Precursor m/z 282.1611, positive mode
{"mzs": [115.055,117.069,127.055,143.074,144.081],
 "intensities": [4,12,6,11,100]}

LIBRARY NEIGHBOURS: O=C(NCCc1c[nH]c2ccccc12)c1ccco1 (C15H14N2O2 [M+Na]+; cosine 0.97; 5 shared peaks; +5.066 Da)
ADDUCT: [M+H]+
FORMULA: C17H19N3O
FRAGMENTS: 144.081 C10H10N+, 143.074 C10H9N+, 127.055 C10H7+
SMILES: N#CC1(C(=O)NCCc2c[nH]c3ccccc23)CCCC1
INSTRUMENT: Bruker timsTOF Pro 2
COLLISION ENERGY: 40 eV
